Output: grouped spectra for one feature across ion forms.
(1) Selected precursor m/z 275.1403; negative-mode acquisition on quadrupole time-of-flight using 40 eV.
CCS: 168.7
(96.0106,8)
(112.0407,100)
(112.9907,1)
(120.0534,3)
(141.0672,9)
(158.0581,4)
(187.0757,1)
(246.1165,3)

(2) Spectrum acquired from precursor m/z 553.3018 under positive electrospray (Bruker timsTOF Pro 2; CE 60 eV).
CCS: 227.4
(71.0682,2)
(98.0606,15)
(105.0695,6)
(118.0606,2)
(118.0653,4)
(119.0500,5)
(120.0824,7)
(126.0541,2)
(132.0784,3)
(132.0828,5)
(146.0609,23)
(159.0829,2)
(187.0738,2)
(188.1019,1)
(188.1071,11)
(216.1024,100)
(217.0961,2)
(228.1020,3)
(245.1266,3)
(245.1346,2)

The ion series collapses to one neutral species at 276.1476 from 275.1403 as [M-H]-; 276.1473 from 553.3018 as [2M+H]+.
What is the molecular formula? C15H20N2O3
Key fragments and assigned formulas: from the [M-H]- precursor, 141.0672 C6H9N2O2-, 112.0407 C5H6NO2-
Which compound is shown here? N-{[2-(methoxymethyl)phenyl]methyl}-3-methyl-5-oxopyrrolidine-3-carboxamide
In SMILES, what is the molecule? COCc1ccccc1CNC(=O)C1(C)CNC(=O)C1
